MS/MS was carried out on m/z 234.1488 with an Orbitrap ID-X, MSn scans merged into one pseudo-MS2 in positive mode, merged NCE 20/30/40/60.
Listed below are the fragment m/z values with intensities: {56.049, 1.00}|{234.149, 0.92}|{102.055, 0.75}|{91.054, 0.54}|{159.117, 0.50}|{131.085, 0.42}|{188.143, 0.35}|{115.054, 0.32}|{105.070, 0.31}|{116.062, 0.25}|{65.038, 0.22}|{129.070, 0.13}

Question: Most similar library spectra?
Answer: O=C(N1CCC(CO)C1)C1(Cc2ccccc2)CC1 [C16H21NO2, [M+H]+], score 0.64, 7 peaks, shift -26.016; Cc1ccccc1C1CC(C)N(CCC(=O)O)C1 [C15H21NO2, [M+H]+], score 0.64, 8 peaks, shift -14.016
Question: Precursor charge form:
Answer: [M+H]+
Question: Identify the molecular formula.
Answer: C14H19NO2
Question: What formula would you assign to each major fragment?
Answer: 159.117 C12H15+, 131.085 C10H11+, 102.055 C4H8NO2+, 91.054 C7H7+, 56.049 C3H6N+
Question: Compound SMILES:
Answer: Cc1ccccc1C1CC(C)N(CC(=O)O)C1
